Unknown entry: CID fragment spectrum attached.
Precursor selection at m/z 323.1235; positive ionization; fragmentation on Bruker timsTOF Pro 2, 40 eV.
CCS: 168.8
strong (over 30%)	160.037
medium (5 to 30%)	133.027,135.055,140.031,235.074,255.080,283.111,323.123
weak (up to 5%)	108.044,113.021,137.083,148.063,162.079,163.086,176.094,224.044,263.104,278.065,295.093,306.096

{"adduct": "[M+H]+", "formula": "C14H13F3N6", "groups": "aniline nitrogen; pyridine; imidazole; pyrimidine; trifluoromethyl", "smiles": "c1(CNc2ncnc3c2ncn3CC)cnccc1C(F)(F)F"}
